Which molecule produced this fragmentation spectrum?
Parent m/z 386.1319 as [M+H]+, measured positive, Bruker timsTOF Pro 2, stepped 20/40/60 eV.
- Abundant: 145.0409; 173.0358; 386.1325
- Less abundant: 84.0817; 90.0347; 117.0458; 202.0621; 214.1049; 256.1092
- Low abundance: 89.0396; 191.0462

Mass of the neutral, [M+H]+ basis: 386.1319 - 1.0073 = 385.1246 Da
formula_candidates=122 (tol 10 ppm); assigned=C20H17F2N3O3; error=+2.1 ppm; rdbe=13
What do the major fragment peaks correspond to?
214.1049 C11H14F2NO+, loss of C9H4N2O2
84.0817 C5H10N+, loss of C15H8F2N2O3; tetrahydropyridinium (piperidine type)
Best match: O=C(c1n[nH]c2ccccc2c1=O)N1CCC(Oc2ccc(F)cc2F)CC1 [C20H17F2N3O3]
